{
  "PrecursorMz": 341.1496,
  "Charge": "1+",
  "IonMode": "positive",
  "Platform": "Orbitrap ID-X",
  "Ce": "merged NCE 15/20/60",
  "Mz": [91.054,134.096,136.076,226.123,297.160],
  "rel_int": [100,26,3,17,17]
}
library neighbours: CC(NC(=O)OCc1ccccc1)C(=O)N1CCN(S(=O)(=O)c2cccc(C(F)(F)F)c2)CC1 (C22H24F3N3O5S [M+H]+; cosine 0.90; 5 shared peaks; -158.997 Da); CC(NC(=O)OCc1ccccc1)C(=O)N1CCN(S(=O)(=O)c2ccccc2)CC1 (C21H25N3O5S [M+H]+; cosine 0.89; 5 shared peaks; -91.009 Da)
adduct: [M+H]+
candidate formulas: C19H20N2O4 (0.0 ppm), C11H21F5N2O4 (+0.5 ppm), C7H20F4N8OS (+1.9 ppm), C14H20F4N2O3 (+3.9 ppm), C20H21FN2S (+4.0 ppm); 30 CHNOPSFCl formulas within 5 ppm
formula: C19H20N2O4
fragments: 297.160 C18H21N2O2+, 134.096 C9H12N+, 91.054 C7H7+
diagnostic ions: 91.054 = benzyl/tropylium
smiles: CC(NC(=O)OCc1ccccc1)C(=O)NCC(=O)c1ccccc1
